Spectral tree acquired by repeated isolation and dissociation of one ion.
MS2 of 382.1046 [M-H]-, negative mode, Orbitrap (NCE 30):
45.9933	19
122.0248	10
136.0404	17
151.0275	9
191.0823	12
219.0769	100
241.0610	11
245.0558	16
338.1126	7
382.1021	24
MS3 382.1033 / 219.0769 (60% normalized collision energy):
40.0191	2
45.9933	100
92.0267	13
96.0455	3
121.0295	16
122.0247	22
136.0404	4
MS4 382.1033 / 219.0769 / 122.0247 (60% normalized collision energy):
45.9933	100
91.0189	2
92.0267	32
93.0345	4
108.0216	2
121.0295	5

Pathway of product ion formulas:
C19H16N3O6-, minus C8H5NO3 gives C11H11N2O3-, minus C5H7NO gives C6H4NO2-
FORMULA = C19H17N3O6
SMILES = O=C(O)c1ccccc1NC(=O)C1CCCN1C(=O)c1ccc([N+](=O)[O-])cc1
